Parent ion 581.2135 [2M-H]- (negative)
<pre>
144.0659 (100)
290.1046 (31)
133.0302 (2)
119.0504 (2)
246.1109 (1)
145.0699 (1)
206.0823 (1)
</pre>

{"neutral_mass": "291.1107", "formula": "C15H17NO5", "precursor_ion": "C30H33N2O10-", "fragments": "290.1046 C15H16NO5-; 144.0659 C6H10NO3-", "smiles": "O=C(O)CC1CN(C(=O)C2COc3ccccc32)CCO1", "instrument": "Bruker timsTOF Pro 2", "collision_energy": "40 eV", "ccs": "228.4"}
